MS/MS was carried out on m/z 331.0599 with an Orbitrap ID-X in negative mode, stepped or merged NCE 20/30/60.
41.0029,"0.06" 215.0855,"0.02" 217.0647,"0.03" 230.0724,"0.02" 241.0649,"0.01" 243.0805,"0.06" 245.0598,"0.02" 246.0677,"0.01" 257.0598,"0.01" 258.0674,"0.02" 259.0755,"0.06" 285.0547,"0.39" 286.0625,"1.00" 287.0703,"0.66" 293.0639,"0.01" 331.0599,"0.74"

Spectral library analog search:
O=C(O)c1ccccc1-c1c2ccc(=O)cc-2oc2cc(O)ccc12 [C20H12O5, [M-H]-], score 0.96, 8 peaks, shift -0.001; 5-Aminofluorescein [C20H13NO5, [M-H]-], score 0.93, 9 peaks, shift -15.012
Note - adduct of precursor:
[M-H]-
Formulas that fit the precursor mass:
C13H15ClF2N4S (-0.7 ppm), C12H16N2O7S (-1.9 ppm), C10H10F2N6O5 (-2.7 ppm), C20H12O5 (-3.9 ppm), C10H16ClF3N4OS (-4.1 ppm); 51 CHNOPSFCl formulas within 5 ppm
What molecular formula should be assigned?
C20H12O5
Main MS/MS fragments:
287.0703 C19H11O3-, 286.0625 C19H10O3-, 285.0547 C19H9O3-
Neutral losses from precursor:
CO2 (carbon dioxide) to 287.0703, CH2O2 (formic acid (or H2O + CO)) to 285.0547
What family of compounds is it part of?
1-benzopyrans
Which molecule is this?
fluorescein
Putative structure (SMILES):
O=C1OC2(c3ccc(O)cc3Oc3cc(O)ccc32)c2ccccc21
